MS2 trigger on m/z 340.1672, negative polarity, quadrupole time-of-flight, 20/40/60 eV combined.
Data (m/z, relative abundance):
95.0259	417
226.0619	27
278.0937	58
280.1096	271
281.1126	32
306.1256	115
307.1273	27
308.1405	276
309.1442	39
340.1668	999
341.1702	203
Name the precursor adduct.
[M-H]-
Monoisotopic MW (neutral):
341.1739
Report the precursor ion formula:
C19H22N3O3-
Assign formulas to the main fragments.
308.1405 C18H18N3O2-, 280.1096 C16H14N3O2-, 95.0259 C4H3N2O-
m/z 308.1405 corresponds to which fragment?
C18H18N3O2-
Based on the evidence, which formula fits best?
C19H23N3O3
Unsaturation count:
10
Elucidated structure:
COCCC1(C(=O)Nc2cccc(Cn3cccnc3=O)c2)CCC1
